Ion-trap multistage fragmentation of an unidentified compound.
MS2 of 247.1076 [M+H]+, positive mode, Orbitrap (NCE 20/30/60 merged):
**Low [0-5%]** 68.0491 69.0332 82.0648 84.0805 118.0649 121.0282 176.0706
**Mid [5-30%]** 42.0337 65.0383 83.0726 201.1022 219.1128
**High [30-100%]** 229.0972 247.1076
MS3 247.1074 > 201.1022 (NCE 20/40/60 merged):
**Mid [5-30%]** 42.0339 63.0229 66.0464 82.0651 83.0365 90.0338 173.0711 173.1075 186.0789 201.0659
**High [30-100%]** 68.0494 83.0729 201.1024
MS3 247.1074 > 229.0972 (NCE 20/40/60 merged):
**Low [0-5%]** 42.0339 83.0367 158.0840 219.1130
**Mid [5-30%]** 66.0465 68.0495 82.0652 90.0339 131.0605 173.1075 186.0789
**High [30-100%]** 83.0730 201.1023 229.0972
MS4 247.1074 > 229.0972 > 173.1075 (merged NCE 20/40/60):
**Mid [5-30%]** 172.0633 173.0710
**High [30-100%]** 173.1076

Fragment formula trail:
C13H15N2O3+ -(CH2O2)-> C12H13N2O+
C13H15N2O3+ -(H2O)-> C13H13N2O2+ -(C2O2)-> C11H13N2+
1. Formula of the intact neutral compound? C13H14N2O3
2. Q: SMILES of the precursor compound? COc1ccc(C(=O)O)cc1-n1nc(C)cc1C
